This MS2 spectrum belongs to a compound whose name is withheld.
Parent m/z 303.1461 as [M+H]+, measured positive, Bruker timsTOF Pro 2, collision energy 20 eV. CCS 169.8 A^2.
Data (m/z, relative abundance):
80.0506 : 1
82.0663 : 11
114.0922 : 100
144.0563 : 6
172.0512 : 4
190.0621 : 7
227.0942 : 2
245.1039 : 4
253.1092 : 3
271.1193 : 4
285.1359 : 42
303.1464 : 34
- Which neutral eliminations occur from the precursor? H2O (water) to 285.1359
- What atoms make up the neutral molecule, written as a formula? C15H18N4O3
- Identify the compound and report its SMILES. COC1CC(CO)N(C(=O)c2cc(-n3cccn3)ccn2)C1
